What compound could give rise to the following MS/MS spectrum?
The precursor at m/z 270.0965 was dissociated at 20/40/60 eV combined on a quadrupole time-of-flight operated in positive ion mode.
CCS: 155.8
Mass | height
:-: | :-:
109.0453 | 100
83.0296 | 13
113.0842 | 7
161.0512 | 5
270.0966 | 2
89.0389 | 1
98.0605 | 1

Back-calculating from [M+H]+, 270.0965 - 1.0073 yields a neutral mass of 269.0892 Da.
formula_candidates=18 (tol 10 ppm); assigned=C13H16FNO2S; error=+2.4 ppm; rdbe=6
So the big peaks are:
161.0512 C6H11NO2S+, loss of C7H6F
113.0842 C6H11NO+, loss of C7H6FOS
109.0453 C7H6F+, loss of C6H11NO2S; fluorobenzyl
The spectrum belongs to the C13H16FNO2S compound O=C(CS(=O)Cc1ccccc1F)NCC1CC1.
